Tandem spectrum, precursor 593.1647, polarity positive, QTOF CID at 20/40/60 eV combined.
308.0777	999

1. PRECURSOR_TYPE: [2M+Na]+
2. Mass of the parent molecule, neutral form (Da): 285.0880
3. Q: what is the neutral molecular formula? C12H16ClN3O3
4. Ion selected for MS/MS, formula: C24H32Cl2N6NaO6+
